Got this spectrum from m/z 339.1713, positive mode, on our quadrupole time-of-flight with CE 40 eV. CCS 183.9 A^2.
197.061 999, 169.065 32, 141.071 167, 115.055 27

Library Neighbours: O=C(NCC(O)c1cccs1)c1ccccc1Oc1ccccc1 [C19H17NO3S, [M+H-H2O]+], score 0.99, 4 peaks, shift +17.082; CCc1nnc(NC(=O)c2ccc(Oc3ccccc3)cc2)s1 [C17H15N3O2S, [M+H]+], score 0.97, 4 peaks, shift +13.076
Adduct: [M+H]+
Neutral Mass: 338.1630
Candidate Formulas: C14H28Cl2N4O (0.0 ppm), C13H28ClN4O2P (+0.5 ppm), C20H22N2O3 (+2.9 ppm), C11H27N6O2PS (-4.0 ppm); 45 CHNOPSFCl formulas within 10 ppm
Formula: C20H22N2O3
Smiles: CC(=O)N1CCCN(C(=O)c2ccc(Oc3ccccc3)cc2)CC1
Name: 1-[4-(4-phenoxybenzoyl)-1,4-diazepan-1-yl]ethan-1-one
